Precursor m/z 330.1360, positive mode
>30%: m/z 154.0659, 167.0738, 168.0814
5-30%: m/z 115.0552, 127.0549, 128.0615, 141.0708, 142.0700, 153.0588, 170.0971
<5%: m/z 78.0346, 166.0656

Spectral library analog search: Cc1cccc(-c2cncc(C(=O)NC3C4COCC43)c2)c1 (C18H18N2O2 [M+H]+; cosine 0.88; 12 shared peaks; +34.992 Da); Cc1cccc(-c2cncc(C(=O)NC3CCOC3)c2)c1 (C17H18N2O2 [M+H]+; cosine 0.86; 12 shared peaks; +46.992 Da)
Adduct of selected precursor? [M+H]+
Neutral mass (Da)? 329.1277
What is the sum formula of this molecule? C19H15N5O
Write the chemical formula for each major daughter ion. 170.0971 C12H12N+, 168.0814 C12H10N+, 167.0738 C12H9N+, 154.0659 C11H8N+, 153.0588 C11H7N+
Groups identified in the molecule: amide; benzene ring; pyridine; pyrazole
Predicted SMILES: Cc1ccc(-c2cncc(C(=O)Nc3cnc4[nH]ncc4c3)c2)cc1
Compound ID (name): 5-(4-methylphenyl)-N-{1H-pyrazolo[3,4-b]pyridin-5-yl}pyridine-3-carboxamide
Instrument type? Bruker timsTOF Pro 2
Energy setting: 60 eV
CCS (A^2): 188.1
